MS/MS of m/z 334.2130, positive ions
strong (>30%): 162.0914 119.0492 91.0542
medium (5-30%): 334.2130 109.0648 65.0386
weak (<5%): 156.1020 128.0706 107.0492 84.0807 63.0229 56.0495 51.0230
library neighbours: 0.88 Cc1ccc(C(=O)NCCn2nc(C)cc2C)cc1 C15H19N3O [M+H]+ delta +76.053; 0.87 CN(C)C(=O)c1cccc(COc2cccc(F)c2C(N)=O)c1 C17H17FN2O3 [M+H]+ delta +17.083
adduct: [M+H]+
neutral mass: 333.2052
formula: C18H27N3O3
rdbe: 7
smiles: CCOC(=O)N1CCC(NCCNC(=O)c2ccccc2C)CC1
instrument: Orbitrap ID-X, MSn scans merged into one pseudo-MS2
collision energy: NCE 20/30/40/60 merged
